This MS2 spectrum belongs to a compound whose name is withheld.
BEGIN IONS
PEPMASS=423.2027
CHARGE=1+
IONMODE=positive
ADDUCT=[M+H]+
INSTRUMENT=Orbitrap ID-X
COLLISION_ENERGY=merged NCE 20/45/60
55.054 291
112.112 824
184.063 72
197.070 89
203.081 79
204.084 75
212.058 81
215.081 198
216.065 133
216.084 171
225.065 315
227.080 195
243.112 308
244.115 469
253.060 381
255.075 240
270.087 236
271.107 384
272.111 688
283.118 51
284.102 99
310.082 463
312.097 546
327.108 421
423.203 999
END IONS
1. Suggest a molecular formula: C23H26N4O4
2. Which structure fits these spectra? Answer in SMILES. COc1ccc(-n2c(=O)n(C)c(=O)c3cc(C(=O)NC4CCCCCC4)cnc32)cc1
3. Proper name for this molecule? N-CYCLOHEPTYL-1-(4-METHOXYPHENYL)-3-METHYL-2,4-DIOXO-1H,2H,3H,4H-PYRIDO[2,3-D]PYRIMIDINE-6-CARBOXAMIDE
